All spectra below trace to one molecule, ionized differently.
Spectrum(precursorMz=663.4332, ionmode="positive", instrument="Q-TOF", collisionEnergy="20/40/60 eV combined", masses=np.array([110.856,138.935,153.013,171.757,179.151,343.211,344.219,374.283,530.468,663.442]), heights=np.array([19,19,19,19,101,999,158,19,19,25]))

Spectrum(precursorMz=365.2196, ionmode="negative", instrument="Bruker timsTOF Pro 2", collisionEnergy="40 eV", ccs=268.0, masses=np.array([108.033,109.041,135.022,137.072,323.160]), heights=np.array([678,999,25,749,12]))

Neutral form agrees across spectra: 320.2220 from 663.4332 as [2M+Na]+; 320.2214 from 365.2196 as [M+HCOO]-.
Question: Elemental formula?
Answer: C17H28N4O2
Question: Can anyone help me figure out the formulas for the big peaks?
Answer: from the [M+HCOO]- precursor, 137.072 C7H9N2O-, 109.041 C5H5N2O-, 108.033 C5H4N2O-
Question: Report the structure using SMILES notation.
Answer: CCOc1ncccc1NC(=O)NC1CC(C)(C)NC(C)(C)C1
